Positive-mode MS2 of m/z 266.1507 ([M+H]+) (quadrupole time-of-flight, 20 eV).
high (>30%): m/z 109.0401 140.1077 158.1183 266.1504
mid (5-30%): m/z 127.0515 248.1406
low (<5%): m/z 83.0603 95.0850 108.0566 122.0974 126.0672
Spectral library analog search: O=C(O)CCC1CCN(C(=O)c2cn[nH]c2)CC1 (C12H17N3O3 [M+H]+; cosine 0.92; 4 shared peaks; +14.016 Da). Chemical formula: C13H19N3O3. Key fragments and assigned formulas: 248.1406 C13H18N3O2+; 158.1183 C8H16NO2+; 140.1077 C8H14NO+; 109.0401 C5H5N2O+; 108.0566 C5H6N3+. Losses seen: H2O (water) to 248.1406. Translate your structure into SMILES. Cc1nc(C(=O)N2CCCCC2CCC(=O)O)c[nH]1.
